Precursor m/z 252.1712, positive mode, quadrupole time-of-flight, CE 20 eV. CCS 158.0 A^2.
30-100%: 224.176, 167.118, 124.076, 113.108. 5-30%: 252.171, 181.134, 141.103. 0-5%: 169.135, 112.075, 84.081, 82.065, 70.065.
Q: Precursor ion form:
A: [M+H]+
Q: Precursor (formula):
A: C13H22N3O2+
Q: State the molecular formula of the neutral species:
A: C13H21N3O2
Q: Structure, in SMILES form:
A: CC(C)c1cnc(CN2CCCNC(=O)C2C)o1
